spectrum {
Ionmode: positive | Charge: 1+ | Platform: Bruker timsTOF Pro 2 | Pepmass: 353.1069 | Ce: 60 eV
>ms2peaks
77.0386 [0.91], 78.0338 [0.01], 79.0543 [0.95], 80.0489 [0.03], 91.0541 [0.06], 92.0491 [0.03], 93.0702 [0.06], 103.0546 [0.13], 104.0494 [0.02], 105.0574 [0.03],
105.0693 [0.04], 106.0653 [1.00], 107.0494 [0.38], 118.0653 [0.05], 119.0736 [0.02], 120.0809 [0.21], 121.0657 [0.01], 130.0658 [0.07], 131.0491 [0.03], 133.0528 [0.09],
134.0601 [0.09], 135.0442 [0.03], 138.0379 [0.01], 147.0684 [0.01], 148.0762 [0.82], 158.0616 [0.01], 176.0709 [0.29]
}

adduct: [M+H]+
formula: C18H16N4O2S
smiles: CC(=O)Nc1cc(C(=O)Nc2nc(-c3ccccc3)ns2)ccc1C
name: 3-acetamido-4-methyl-N-(3-phenyl-1,2,4-thiadiazol-5-yl)benzamide
